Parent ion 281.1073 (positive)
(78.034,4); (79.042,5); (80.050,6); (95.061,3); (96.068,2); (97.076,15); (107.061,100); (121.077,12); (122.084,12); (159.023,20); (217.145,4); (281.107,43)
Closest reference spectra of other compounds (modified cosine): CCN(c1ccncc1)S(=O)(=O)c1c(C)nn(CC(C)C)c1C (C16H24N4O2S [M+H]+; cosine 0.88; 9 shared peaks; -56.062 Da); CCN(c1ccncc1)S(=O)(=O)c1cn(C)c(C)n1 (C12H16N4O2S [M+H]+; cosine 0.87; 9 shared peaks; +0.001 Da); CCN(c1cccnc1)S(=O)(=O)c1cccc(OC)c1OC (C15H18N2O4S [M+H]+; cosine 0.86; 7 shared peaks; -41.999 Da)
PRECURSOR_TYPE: [M+H]+
Molecule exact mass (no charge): 280.0994
Molecular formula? C12H16N4O2S
Fragment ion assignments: 159.023 C5H7N2O2S+; 122.084 C7H10N2+; 121.077 C7H9N2+; 107.061 C6H7N2+; 97.076 C5H9N2+; 80.050 C5H6N+; 79.042 C5H5N+; 78.034 C5H4N+
Structure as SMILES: CCN(c1cccnc1)S(=O)(=O)c1cn(C)c(C)n1
Instrument: Bruker timsTOF Pro 2
CE: stepped 20/40/60 eV
CCS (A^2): 163.0
